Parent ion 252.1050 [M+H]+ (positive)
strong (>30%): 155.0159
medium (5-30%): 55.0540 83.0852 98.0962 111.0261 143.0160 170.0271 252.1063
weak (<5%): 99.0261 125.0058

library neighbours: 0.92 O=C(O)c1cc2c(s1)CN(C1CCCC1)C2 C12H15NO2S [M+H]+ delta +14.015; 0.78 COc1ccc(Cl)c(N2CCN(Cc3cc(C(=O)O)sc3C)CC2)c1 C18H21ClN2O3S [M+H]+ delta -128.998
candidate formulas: C13H17NO2S (-1.1 ppm), C11H11F2N5 (-2.1 ppm), C8H18ClN5S (+2.3 ppm), C10H15F2NO4 (+3.2 ppm); 5 CHNOPSFCl formulas within 5 ppm
formula: C13H17NO2S
smiles: O=C(O)c1cc2c(s1)CN(C1CCCCC1)C2
instrument: Orbitrap ID-X
collision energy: NCE 30
